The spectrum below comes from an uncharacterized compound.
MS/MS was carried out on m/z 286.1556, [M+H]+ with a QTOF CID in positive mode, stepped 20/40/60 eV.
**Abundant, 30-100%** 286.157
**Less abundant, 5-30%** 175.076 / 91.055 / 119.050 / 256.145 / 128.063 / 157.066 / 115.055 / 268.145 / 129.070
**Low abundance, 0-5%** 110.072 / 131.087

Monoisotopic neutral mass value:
285.1477
Can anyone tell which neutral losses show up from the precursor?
CH2O (formaldehyde) to 256.145
Motif-indicating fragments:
91.055 = benzyl/tropylium
State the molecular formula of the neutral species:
C16H19N3O2
From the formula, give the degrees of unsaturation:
9
Groups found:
amide; benzene ring; pyrazole
Structure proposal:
Cc1n[nH]c(C)c1NC(=O)c1cccc(C2CCOC2)c1
